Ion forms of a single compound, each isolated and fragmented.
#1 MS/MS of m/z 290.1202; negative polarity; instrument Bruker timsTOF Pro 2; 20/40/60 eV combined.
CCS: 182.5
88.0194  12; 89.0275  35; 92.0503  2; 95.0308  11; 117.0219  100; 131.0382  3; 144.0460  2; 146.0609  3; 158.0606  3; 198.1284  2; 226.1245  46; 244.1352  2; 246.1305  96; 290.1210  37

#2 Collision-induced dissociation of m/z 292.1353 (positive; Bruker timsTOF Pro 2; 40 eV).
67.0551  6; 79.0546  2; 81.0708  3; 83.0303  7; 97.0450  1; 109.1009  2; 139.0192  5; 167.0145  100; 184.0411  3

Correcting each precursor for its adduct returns 291.1275 from 290.1202 as [M-H]-; 291.1280 from 292.1353 as [M+H]+.
Q: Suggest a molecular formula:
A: C16H18FNO3
Q: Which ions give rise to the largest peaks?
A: from the [M-H]- precursor, 246.1305 C15H17FNO-, 226.1245 C12H17FNO2-, 146.0609 C9H8NO-, 117.0219 C7H3NO-, 95.0308 C6H4F-
Q: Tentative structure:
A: O=C(O)c1ccc(C(=O)NCCCC2C=CCC2)c(F)c1
Q: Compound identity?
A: 4-{[3-(cyclopent-2-en-1-yl)propyl]carbamoyl}-3-fluorobenzoic acid
